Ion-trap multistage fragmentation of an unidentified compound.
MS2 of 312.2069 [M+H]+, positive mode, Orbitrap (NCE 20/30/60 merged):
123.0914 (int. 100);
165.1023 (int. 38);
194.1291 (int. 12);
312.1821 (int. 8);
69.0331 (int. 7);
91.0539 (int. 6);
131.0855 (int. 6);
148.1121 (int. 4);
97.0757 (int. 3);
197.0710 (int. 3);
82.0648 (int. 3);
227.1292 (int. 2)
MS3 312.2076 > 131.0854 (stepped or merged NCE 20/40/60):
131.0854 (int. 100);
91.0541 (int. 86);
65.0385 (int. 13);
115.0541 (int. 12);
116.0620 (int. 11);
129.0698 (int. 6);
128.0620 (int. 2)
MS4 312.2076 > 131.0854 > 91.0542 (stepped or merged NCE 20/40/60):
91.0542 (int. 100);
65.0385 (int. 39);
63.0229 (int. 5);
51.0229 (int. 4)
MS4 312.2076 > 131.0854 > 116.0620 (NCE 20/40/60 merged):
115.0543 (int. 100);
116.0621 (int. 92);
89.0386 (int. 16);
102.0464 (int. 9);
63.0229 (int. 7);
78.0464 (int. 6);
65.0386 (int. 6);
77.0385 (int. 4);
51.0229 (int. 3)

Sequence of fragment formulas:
C19H26N3O+ -(C9H15N3O)-> C10H11+ -(C3H4)-> C7H7+
C19H26N3O+ -(C9H15N3O)-> C10H11+ -(CH3)-> C9H8+
formula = C19H25N3O
smiles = Cc1n[nH]c(C)c1C(C)CC(=O)N1CC(C)C1c1ccccc1
